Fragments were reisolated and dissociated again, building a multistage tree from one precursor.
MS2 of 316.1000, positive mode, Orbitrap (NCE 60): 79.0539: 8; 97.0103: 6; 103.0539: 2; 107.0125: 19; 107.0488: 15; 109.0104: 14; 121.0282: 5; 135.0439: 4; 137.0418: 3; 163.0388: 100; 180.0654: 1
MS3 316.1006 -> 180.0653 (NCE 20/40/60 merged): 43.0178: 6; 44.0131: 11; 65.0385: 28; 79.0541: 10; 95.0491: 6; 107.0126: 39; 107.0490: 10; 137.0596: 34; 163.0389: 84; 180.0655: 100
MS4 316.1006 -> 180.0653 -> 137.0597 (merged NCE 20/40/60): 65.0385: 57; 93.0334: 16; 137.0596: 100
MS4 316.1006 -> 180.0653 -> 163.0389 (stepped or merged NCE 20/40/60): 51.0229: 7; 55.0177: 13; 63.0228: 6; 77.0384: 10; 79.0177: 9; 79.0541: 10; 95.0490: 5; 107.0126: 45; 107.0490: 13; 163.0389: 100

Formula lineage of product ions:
C17H18NO3S+ -(C8H8S)-> C9H10NO3+ -(CHNO)-> C8H9O2+
C17H18NO3S+ -(C8H8S)-> C9H10NO3+ -(H3N)-> C9H7O3+
What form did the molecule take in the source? [M+H]+
Anyone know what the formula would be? C17H17NO3S
Molecule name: N-{[1-(thiophen-3-yl)cyclopropyl]methyl}-2,3-dihydro-1,4-benzodioxine-5-carboxamide
SMILES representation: O=C(NCC1(c2ccsc2)CC1)c1cccc2c1OCCO2
